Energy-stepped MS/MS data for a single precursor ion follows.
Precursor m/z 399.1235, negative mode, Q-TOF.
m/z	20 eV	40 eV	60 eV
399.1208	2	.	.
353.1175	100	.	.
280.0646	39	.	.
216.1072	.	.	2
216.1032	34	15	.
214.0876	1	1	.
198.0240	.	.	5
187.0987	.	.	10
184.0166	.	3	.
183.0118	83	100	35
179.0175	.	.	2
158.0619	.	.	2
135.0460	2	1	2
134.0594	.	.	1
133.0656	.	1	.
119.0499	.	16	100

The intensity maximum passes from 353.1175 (C16H21N2O5S-) at low energy to 119.0499 (C8H7O-) at high energy.
1. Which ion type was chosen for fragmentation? [M+HCOO]-
2. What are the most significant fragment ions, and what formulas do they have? 353.1175 C16H21N2O5S-, 280.0646 C13H14NO4S-, 183.0118 C8H7O3S-, 119.0499 C8H7O-
3. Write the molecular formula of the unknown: C16H22N2O5S
4. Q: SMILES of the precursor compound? CNC(=O)CC1(O)CCCN(S(=O)(=O)c2ccc3c(c2)COC3)C1
